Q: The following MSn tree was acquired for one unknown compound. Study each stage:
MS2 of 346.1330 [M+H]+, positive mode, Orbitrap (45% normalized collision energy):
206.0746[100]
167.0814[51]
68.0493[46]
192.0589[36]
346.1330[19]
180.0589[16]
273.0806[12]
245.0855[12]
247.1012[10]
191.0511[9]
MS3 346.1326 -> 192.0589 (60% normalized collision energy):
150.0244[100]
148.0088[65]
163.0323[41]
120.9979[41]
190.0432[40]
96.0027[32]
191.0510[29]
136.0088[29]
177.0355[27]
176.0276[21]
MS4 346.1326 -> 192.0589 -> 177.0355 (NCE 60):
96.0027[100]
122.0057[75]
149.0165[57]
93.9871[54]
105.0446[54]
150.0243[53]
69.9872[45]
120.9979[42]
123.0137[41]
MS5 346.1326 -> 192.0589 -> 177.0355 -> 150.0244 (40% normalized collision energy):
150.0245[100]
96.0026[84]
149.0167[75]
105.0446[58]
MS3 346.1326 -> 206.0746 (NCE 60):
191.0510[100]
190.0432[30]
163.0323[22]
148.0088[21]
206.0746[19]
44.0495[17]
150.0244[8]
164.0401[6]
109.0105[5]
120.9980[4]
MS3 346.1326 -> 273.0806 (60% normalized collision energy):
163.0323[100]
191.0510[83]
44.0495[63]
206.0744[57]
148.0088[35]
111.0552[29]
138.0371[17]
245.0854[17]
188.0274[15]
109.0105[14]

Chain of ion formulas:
C16H20N5O2S+ -(C7H10N2O2)-> C9H10N3S+ -(CH3)-> C8H7N3S+ -(CHN)-> C7H6N2S+
C16H20N5O2S+ -(C6H8N2O2)-> C10H12N3S+
C16H20N5O2S+ -(C3H7NO)-> C13H13N4OS+
Predicted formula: C16H19N5O2S. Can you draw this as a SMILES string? CCc1cc2c(N3CCN4C(=O)N(CC)C(=O)C4C3)ncnc2s1.
